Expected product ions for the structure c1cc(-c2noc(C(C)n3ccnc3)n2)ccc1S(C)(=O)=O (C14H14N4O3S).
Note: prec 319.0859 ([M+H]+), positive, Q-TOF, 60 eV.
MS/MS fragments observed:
peak_mz:
144.0688,76.0310,95.0607,117.0576,223.0547,69.0449,144.0322,103.0420,143.0612
Int.:
1.00,0.17,0.15,0.04,0.04,0.04,0.04,0.03,0.02
ann:
C9H8N2+,C6H4+,C5H7N2+,-,C10H11N2O2S+,C3H5N2+,C8H4N2O+,-,C9H7N2+
Collision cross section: 186.7
